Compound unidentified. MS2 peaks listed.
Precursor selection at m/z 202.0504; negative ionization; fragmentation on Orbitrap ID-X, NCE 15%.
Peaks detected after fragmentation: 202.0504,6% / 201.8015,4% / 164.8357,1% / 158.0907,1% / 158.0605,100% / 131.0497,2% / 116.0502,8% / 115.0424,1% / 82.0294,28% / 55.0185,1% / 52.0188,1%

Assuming [M-H]-, what neutral mass results? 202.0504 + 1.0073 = 203.0577 Da.
Filtering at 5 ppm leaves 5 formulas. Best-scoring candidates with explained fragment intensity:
C6H10ClN5O +1.4 ppm, 21%
C9H11F2NS -1.7 ppm, 7%
C5H10N5O2P +2.3 ppm, 27%
C11H9NO3 -2.8 ppm, 99%
Looks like C11H9NO3 is the answer: fragments fit, -2.8 ppm, RDBE 8.
MS2 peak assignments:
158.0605 C10H8NO-, loss of carbon dioxide (CO2)
116.0502 C8H6N-, loss of C3H2O3
82.0294 C4H4NO-, loss of C7H4O2
Structural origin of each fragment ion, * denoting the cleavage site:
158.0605 *c1c(-c2ccccc2)noc1C
82.0294 *c1noc(C)c1*
Output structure OC(=O)c1c(-c2ccccc2)noc1C, formula C11H9NO3.
